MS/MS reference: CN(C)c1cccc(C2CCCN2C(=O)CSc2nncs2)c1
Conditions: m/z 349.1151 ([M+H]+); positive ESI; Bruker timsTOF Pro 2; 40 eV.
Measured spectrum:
- STRONG: 158.9687,159.1047,174.1283
- MEDIUM: 130.9738,132.0812,134.0968,144.0812,146.0963,158.0966,166.0686,172.1126,191.1547,201.1390,229.1347,290.1323
